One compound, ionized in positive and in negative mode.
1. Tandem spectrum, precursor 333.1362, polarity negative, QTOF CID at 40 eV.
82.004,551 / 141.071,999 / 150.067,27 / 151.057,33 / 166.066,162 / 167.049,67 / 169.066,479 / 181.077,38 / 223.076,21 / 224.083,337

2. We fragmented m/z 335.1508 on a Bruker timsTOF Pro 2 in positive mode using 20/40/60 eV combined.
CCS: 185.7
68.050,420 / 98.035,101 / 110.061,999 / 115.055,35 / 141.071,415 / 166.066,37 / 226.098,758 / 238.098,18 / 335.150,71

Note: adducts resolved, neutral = 334.1435 from 333.1362 as [M-H]-; 334.1435 from 335.1508 as [M+H]+.
1. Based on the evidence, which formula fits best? C19H18N4O2
2. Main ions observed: from the [M-H]- precursor, 224.083 C13H10N3O-, 181.077 C12H9N2-, 141.071 C11H9-, 82.004 C2N3O-
3. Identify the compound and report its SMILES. Cc1noc(C)c1CNc1nnc(Cc2ccc3ccccc3c2)o1
